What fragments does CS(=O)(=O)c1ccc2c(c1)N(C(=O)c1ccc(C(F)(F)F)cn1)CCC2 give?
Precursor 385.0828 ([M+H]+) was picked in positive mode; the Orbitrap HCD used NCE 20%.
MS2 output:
164.032:14 192.027:79 305.090:2 306.098:100 365.076:3 385.082:65
